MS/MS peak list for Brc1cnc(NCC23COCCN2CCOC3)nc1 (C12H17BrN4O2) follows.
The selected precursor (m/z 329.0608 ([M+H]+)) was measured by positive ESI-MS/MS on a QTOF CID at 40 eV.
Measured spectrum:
(70.065 9) (C4H8N+), (72.081 3) (C4H10N+), (99.045 2) (C5H7O2+), (100.076 53) (C5H10NO+), (112.077 2) (C6H10NO+), (126.092 2) (C7H12NO+), (128.108 3) (C7H14NO+), (142.087 2) (C7H12NO2+), (156.103 100) (C8H14NO2+)
Collision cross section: 162.6
